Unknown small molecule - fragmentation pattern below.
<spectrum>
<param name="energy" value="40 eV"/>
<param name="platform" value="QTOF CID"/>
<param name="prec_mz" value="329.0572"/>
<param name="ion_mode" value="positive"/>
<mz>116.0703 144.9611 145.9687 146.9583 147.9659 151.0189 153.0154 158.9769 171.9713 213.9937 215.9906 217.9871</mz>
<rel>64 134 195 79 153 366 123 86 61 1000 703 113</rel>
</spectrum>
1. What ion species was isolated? [M+H]+
2. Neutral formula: C13H14Cl2N4O2
3. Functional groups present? amide, alcohol, benzene ring, aryl chloride
4. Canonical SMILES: CC(CO)N(C)C(=O)c1cnnn1-c1cccc(Cl)c1Cl
